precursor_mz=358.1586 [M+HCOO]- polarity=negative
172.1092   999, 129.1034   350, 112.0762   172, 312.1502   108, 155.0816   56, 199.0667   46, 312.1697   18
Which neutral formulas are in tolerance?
C15H21F2N3O2 (+0.7 ppm), C20H24ClN (+2.1 ppm), C10H24FN5O3S (+6.4 ppm), C15H24FN3OS (-6.4 ppm), C17H28ClNS (-8.6 ppm); 26 CHNOPSFCl formulas within 10 ppm
Molecular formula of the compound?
C15H21F2N3O2
Interpreted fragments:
172.1092 C7H14N3O2-; 129.1034 C6H13N2O-; 112.0762 C6H10NO-
Can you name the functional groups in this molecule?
amide, urea, benzene ring, aryl fluoride
Can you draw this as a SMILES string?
CC(C)NC(=O)CCNC(=O)NCCc1cccc(F)c1F
Instrument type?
Bruker timsTOF Pro 2
Collision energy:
20 eV
CCS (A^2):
181.1
